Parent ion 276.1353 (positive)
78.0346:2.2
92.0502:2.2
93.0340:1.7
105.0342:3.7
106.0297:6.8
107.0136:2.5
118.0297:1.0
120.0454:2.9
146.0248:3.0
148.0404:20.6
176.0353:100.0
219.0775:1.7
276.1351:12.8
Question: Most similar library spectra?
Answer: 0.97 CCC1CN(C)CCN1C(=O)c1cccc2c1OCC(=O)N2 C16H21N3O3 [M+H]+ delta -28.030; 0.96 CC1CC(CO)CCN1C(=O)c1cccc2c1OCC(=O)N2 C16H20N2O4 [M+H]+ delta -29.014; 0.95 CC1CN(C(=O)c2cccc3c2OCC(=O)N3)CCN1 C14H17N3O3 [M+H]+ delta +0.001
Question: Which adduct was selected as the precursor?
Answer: [M+H]+
Question: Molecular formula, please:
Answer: C14H17N3O3
Question: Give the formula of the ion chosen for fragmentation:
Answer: C14H18N3O3+
Question: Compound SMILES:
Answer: CC1CNCCN1C(=O)c1cccc2c1OCC(=O)N2
Question: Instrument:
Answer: Bruker timsTOF Pro 2
Question: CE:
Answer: 20/40/60 eV combined
Question: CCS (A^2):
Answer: 164.8
